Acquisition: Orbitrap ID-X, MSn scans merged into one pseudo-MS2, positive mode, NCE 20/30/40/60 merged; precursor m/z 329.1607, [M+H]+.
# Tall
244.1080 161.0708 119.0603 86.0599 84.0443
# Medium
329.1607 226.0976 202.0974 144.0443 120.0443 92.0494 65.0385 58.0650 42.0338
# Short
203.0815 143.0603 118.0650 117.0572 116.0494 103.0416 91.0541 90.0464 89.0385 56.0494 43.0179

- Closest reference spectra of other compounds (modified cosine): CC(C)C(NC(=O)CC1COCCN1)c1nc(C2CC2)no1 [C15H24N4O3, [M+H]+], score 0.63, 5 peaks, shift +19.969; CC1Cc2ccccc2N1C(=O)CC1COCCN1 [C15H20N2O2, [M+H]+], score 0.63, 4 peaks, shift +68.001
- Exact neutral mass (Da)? 328.1535
- Candidate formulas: C17H20N4O3 (-0.4 ppm), C10H20N10OS (-2.4 ppm), C14H21FN4O4 (-3.8 ppm); 23 CHNOPSFCl formulas within 5 ppm
- Best-fit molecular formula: C17H20N4O3
- Structure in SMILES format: Cc1cc(=O)nc(-c2ccc(NC(=O)CC3COCCN3)cc2)[nH]1
- Which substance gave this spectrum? N-[4-(4-methyl-6-oxo-1,6-dihydropyrimidin-2-yl)phenyl]-2-(morpholin-3-yl)acetamide
